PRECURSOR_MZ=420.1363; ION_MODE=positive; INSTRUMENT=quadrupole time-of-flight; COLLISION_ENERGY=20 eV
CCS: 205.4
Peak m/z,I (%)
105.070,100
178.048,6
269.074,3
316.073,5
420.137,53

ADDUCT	[M+H]+
CANDIDATE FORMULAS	C20H25ClF3NOS (-1.7 ppm), C21H20F3N3OS (+2.6 ppm), C12H20F3N5O8 (+6.3 ppm), C28H18FNO2 (-7.5 ppm); 188 CHNOPSFCl formulas within 10 ppm
FORMULA	C21H20F3N3OS
FRAGMENTS	316.073 C13H13F3N3OS+; 178.048 C7H7F3NO+; 105.070 C8H9+
RDBE	12
SMILES	c1cc(C)ccc1Cn1nc(C)c2cc(C(=O)N3CC=C(C(F)(F)F)CC3)sc21
